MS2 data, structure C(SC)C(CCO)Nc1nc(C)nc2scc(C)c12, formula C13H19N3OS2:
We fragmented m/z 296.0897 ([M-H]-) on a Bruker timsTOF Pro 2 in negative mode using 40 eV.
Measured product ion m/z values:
strong (>30%): 178.0454 [C8H8N3S-]
medium (5-30%): 109.0462 173.0063 218.0748 [C11H12N3S-]
CCS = 179.9
